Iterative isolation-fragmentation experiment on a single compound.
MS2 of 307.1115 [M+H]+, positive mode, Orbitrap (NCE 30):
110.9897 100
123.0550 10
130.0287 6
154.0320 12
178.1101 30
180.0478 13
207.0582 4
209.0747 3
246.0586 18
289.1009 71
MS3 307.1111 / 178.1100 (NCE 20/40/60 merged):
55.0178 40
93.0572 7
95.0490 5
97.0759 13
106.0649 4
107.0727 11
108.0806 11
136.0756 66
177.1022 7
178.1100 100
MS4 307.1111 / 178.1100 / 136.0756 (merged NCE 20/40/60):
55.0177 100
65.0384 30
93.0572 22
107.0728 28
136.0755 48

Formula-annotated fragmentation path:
C15H19N2O3S+, minus C5H5O2S gives C10H14N2O+, minus C2H4N gives C8H10NO+
Determine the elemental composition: C15H18N2O3S
Please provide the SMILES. O=C(c1cccs1)N1CCN(CC(O)c2ccco2)CC1
